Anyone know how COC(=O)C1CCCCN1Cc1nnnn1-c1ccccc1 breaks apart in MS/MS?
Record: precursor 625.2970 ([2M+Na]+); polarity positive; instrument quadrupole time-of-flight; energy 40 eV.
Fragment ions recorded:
MZ:
128.1076,156.1026,178.0843,324.1436
Abundance:
6,29,12,100
Ion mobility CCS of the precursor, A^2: 242.3
